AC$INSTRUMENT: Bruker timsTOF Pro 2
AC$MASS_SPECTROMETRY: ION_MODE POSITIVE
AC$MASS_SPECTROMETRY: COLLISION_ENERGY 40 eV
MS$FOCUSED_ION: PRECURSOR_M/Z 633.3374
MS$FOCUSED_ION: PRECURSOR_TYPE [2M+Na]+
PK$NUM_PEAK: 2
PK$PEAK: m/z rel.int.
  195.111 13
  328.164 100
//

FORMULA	C16H23N3O3
SMILES	CNC(=O)CC1(O)CCCN(C(=O)c2[nH]ccc2C2CC2)C1
